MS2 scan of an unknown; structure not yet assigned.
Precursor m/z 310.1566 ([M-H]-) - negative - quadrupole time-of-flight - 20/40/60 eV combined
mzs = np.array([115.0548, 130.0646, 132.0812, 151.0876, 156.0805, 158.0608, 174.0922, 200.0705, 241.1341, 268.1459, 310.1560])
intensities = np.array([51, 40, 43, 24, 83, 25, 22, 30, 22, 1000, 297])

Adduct [M-H]- -> M = 310.1566 + 1.0073 = 311.1639 Da
Mass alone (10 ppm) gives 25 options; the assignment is C18H21N3O2, error +1.6 ppm, RDBE 10.
Which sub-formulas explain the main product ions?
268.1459 C16H18N3O-, loss of ketene (C2H2O)
156.0805 C11H10N-, loss of C7H10N2O2
132.0812 C9H10N-, loss of C9H10N2O2
130.0646 C9H8N-, loss of C9H12N2O2
115.0548 C9H7-, loss of C9H13N3O2
For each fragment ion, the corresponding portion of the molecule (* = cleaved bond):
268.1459 *N1Cc2ccccc2CC1C(=O)NCc1cccn1C
132.0812 *C1Cc2ccccc2CN1*
130.0646 *C1Cc2ccccc2CN1*
Hence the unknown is c1ccc2c(c1)CC(C(=O)NCc1cccn1C)N(C(C)=O)C2, corresponding to C18H21N3O2.
